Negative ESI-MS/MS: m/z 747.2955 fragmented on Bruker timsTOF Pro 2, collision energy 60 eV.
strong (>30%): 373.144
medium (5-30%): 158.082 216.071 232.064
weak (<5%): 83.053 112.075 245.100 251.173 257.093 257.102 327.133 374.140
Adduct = [2M-H]-
Formula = C16H26N2O6S
Precursor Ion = C32H51N4O12S2-
Fragments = 232.064 C9H14NO4S-; 216.071 C9H14NO3S-; 158.082 C7H12NO3-; 112.075 C6H10NO-
Smiles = O=C(O)C(O)C1CCCN(S(=O)(=O)C2CN(C(=O)C3CCCC3)C2)C1
